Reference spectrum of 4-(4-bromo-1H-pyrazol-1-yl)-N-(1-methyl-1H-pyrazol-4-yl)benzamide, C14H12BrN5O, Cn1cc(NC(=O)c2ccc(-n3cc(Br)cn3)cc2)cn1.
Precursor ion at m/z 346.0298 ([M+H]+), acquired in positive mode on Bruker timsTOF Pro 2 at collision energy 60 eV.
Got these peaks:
142.053, 100 C9H6N2+; 115.042, 38; 220.971, 31 C9H6BrN2+; 193.961, 30; 248.966, 20 C10H6BrN2O+; 114.047, 11; 114.035, 8; 90.034, 8 C6H4N+
